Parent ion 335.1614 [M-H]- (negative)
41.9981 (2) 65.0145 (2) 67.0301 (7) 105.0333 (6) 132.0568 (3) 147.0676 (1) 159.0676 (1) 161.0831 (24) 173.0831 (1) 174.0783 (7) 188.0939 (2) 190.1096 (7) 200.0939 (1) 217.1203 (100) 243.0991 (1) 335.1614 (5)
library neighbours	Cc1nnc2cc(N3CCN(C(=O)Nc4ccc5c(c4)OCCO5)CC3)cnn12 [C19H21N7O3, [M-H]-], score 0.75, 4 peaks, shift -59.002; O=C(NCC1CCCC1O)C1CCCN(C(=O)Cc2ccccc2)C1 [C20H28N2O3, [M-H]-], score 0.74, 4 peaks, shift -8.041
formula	C18H20N6O
groups	amide; benzene ring; pyrazole; pyrimidine
smiles	Cc1nc(NCCNC(=O)Cc2ccccc2)cc(-n2cccn2)n1
instrument	Orbitrap ID-X, MSn scans merged into one pseudo-MS2
collision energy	stepped or merged NCE 20/30/40/60
